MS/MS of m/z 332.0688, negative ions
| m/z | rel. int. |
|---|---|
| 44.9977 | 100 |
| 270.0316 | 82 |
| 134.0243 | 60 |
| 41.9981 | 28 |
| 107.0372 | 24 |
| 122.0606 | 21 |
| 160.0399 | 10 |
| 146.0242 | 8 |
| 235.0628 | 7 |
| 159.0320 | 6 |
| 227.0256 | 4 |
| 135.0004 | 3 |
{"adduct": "[M+HCOO]-", "candidate_formulas": "C12H12F3N3S (+0.7 ppm), C16H14ClNO2 (-2.5 ppm), C11H11F2N3O4 (-4.1 ppm); 21 CHNOPSFCl formulas within 5 ppm", "formula": "C16H14ClNO2", "groups": "amide; methoxy; benzene ring; aryl chloride", "smiles": "COc1cccc(NC(=O)C=Cc2ccc(Cl)cc2)c1", "name": "2-Propenamide, 3-(4-chlorophenyl)-N-(3-methoxyphenyl)-", "instrument": "Orbitrap ID-X", "collision_energy": "60% (normalized)"}
